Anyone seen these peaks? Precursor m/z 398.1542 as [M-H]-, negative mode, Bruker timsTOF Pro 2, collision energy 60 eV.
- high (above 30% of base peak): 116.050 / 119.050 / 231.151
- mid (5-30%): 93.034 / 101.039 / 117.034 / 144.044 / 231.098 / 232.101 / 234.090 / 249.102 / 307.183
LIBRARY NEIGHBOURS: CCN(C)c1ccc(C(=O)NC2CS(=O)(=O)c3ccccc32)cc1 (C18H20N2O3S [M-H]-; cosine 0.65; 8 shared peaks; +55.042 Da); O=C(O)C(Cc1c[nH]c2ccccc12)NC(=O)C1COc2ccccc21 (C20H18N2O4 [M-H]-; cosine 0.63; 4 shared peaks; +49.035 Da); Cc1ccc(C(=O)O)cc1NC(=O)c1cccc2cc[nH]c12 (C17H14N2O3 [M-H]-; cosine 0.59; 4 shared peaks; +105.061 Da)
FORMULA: C21H25N3O3S
FRAGMENTS: 231.151 C14H19N2O-, 116.050 C8H6N-, 101.039 C8H5-
SMILES: CCN1CCN(c2ccc(C(=O)NC3CS(=O)(=O)c4ccccc43)cc2)CC1
